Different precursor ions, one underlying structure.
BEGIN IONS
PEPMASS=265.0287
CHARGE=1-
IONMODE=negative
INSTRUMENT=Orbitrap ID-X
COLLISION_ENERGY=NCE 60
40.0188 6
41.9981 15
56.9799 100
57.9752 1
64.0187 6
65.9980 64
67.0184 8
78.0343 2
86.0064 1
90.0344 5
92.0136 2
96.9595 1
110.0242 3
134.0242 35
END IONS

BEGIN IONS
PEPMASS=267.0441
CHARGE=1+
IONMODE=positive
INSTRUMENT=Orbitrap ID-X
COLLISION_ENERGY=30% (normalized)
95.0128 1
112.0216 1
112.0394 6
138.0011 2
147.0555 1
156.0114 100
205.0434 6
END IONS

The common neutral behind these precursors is 266.0360 from 265.0287 as [M-H]-; 266.0368 from 267.0441 as [M+H]+.
Formula: C11H10N2O4S
Fragments: from the [M-H]- precursor, 90.0344 C6H4N-, 67.0184 C4H3O-, 64.0187 C4H2N-, 41.9981 CNO-, 40.0188 C2H2N-
Smiles: O=C(O)c1csc(CCNC(=O)c2ccco2)n1
